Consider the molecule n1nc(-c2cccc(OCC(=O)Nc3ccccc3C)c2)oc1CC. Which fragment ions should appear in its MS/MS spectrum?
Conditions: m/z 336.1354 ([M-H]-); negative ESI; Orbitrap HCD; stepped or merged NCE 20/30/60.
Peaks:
107.0497 80 C7H7O-
118.0292 999 C7H4NO-
189.0660 943 C10H9N2O2-
207.0917 136
278.1290 373 C17H16N3O-
336.1346 334 C19H18N3O3-
